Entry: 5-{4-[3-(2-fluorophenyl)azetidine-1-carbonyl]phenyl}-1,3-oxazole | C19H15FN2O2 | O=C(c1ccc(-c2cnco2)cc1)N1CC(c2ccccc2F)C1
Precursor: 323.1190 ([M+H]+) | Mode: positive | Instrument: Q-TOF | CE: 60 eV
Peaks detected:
mz Abund assignment
89.0391 100 C7H5+
109.0453 29 C7H6F+
116.0500 26 C8H6N+
172.0406 19 C10H6NO2+
117.0340 10 C8H5O+
144.0447 9 C9H6NO+
83.0297 7
115.0548 3 C9H7+
Ion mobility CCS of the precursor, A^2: 179.1
